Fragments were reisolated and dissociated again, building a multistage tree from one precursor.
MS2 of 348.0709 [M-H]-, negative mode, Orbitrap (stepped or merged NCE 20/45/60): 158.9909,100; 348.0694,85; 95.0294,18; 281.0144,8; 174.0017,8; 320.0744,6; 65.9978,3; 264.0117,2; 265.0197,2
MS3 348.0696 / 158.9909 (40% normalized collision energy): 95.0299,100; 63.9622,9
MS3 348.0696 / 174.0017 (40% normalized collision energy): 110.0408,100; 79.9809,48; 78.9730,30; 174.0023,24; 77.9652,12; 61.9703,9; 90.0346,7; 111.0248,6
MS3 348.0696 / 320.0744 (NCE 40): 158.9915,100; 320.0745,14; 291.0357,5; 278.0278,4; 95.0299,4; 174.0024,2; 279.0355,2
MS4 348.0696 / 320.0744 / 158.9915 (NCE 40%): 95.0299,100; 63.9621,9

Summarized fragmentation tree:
C17H15FNO4S-, minus CO gives C16H15FNO3S-
Candidate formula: C17H16FNO4S. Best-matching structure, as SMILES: O=S(=O)(Nc1ccc2c(c1)OC1(CCCC1)O2)c1ccc(F)cc1.
